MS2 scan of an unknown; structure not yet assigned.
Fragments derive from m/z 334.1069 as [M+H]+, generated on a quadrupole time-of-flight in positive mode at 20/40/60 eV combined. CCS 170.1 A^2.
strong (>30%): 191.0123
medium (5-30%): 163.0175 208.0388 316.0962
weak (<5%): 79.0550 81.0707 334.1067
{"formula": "C15H15F4NO3", "groups": "carboxylic acid, amide, benzene ring, trifluoromethyl, aryl fluoride", "smiles": "C1(C(=O)O)CCC(NC(=O)c2cc(C(F)(F)F)ccc2F)CC1"}
